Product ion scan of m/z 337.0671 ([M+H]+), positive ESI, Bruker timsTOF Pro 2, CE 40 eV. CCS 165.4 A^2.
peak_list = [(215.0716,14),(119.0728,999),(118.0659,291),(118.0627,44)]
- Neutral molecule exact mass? 336.0602
- Candidate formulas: C15H16N2O3S2 (-1.2 ppm), C7H18ClFN6O2S2 (-2.1 ppm), C23H12OS (-3.2 ppm), C10H11F3N6O2S (-5.4 ppm); 115 CHNOPSFCl formulas within 10 ppm
- Neutral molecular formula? C15H16N2O3S2
- Which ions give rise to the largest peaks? 119.0728 C8H9N+; 118.0659 C8H8N+
- how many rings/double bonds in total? 9
- Give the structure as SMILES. CC(=O)NCc1ccc(S(=O)(=O)N2CCc3ccccc32)s1
